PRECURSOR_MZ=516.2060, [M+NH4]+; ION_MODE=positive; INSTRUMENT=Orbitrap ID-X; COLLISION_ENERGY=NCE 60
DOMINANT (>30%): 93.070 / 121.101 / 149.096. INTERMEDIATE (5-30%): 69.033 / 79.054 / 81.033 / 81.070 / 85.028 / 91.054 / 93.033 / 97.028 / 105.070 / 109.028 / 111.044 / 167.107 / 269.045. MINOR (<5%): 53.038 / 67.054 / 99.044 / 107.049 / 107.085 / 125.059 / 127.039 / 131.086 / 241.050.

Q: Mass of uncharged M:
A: 498.1737
Q: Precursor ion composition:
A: C23H34NO12+
Q: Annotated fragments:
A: 149.096 C10H13O+, 121.101 C9H13+, 93.070 C7H9+, 81.033 C5H5O+, 79.054 C6H7+
Q: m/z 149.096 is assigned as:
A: C10H13O+
Q: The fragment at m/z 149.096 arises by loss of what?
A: C13H21NO11
Q: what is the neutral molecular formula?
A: C23H30O12
Q: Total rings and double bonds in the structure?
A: 9
Q: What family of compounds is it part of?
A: Saccharolipids
Q: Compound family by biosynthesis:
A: Shikimates and Phenylpropanoids / Phenolic acids (C6-C1) / Gallotannins
Q: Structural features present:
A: carboxylic acid, ester, phenol, alcohol, glycoside, benzene ring
Q: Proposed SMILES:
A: CC(C)(O)C1CC=C(C(=O)OCC2OC(Oc3c(O)cc(C(=O)O)cc3O)C(O)C(O)C2O)CC1
Q: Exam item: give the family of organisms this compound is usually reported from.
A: Myrtaceae
